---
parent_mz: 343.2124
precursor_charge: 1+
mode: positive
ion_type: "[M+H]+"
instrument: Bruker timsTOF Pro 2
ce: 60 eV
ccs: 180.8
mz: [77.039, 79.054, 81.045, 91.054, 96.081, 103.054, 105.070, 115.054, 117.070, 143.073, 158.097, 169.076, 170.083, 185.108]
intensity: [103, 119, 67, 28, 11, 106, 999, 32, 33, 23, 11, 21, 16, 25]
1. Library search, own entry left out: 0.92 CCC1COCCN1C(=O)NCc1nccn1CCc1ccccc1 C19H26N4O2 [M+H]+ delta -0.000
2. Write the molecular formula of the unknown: C19H26N4O2
3. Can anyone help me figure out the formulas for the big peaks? 105.070 C8H9+; 103.054 C8H7+; 81.045 C4H5N2+; 79.054 C6H7+; 77.039 C6H5+
4. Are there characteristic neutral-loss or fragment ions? 91.054 = benzyl/tropylium; 77.039 = phenyl
5. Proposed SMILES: NC(=O)CC1(O)CCCN(Cc2ccn(CCc3ccccc3)n2)C1
6. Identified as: 2-(3-hydroxy-1-{[1-(2-phenylethyl)-1H-pyrazol-3-yl]methyl}piperidin-3-yl)acetamide
